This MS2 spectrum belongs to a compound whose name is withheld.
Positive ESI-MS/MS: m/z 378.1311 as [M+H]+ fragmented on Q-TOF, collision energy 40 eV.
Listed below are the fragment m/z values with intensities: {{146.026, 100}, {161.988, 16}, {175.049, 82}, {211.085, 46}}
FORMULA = C18H15N7O3
SMILES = C(C(=O)Nc1ccc(C)c(-n2cnnn2)c1)n1c(=O)[nH]c2ccccc2c1=O
